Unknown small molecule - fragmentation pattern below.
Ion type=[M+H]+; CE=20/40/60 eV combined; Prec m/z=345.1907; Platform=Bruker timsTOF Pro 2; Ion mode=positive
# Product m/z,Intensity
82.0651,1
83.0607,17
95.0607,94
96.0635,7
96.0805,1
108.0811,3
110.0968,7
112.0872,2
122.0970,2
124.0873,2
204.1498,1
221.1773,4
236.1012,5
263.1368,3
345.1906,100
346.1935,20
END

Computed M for [M+H]+: 345.1907 - 1.0073 = 344.1834
Elemental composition C16H23F3N4O (+3.0 ppm, RDBE 6), picked from 43 formulas within 10 ppm.
Interpretation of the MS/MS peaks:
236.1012 C9H13F3N3O+, loss of C7H11N
110.0968 C7H12N+, loss of C9H12F3N3O
108.0811 C7H10N+, loss of C9H14F3N3O
95.0607 C5H7N2+, loss of C11H17F3N2O
83.0607 C4H7N2+, loss of C12H17F3N2O
Give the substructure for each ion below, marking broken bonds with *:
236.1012 *N(Cc1nccn1C)C(=O)CCC(F)(F)F
110.0968 *C1CC12CCNCC2
108.0811 *C1CC12CCNCC2
95.0607 *Cc1nccn1C
It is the C16H23F3N4O compound drawn as Cn1ccnc1CN(C(=O)CCC(F)(F)F)C1CC12CCNCC2.
